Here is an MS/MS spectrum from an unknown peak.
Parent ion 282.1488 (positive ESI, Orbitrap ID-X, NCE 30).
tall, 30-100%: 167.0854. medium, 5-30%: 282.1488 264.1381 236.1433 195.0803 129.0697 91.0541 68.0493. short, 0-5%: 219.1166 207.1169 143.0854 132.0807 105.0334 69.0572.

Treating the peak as [M+H]+ leaves a neutral of 282.1488 - 1.0073 = 281.1415 Da.
Q: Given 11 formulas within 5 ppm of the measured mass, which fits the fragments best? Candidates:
C18H19NO2 -0.2 ppm, 100%
C9H21FN5O2P -0.6 ppm, 93%
C8H17F2N7O2 +1.2 ppm, 93%
C13H20ClN5 +2.8 ppm, 27%
The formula C18H19NO2 best accounts for the observed fragments, at -0.2 ppm and RDBE 10.
Fragment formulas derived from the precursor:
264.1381 C18H18NO+, loss of water (H2O)
236.1433 C17H18N+, loss of formic acid (or H2O + CO) (CH2O2)
207.1169 C16H15+, loss of C2H5NO2
195.0803 C14H11O+, loss of C4H9NO
167.0854 C13H11+, loss of C5H9NO2
132.0807 C9H10N+, loss of C9H10O2
129.0697 C10H9+, loss of C8H11NO2
91.0541 C7H7+, loss of C11H13NO2
68.0493 C4H6N+, loss of C14H14O2
The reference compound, O=C(O)C(c1ccccc1)(c1ccccc1)C1CCNC1, has the formula C18H19NO2.
